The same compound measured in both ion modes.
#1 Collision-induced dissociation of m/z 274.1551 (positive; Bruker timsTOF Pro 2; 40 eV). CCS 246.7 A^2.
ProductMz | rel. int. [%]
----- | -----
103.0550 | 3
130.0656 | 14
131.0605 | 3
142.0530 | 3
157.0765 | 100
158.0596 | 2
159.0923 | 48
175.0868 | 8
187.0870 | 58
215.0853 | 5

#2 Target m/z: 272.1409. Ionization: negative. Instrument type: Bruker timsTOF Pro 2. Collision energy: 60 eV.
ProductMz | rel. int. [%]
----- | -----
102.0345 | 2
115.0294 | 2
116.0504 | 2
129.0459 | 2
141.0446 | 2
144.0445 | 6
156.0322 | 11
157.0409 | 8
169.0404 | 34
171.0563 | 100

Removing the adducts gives 273.1478 from 274.1551 as [M+H]+, 273.1482 from 272.1409 as [M-H]-.
Question: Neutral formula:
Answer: C15H19N3O2
Question: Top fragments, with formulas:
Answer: from the [M-H]- precursor, 171.0563 C10H7N2O-, 169.0404 C10H5N2O-, 157.0409 C9H5N2O-, 156.0322 C9H4N2O-, 144.0445 C9H6NO-
Question: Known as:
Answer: 2-(4-cyano-3-oxo-2,3,5,6,7,8-hexahydroisoquinolin-2-yl)-N-(propan-2-yl)acetamide
Question: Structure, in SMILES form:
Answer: C(=O)(Cn1cc2c(c(C#N)c1=O)CCCC2)NC(C)C
